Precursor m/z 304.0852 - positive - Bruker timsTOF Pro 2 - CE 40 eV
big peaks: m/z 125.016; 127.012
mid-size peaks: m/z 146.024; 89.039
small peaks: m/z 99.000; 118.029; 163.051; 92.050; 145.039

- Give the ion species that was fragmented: [M+H]+
- Candidate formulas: C8H13F4N5OS (+0.8 ppm), C15H14ClN3O2 (+1.5 ppm), C9H18FNO7S (-2.9 ppm), C10H11F6N3O (-8.9 ppm), C8H19ClN3O5P (+9.4 ppm); 50 CHNOPSFCl formulas within 10 ppm
- What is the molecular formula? C15H14ClN3O2
- Translate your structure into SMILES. c1ccc(CNC(=O)c2cccc(NC(N)=O)c2)cc1Cl
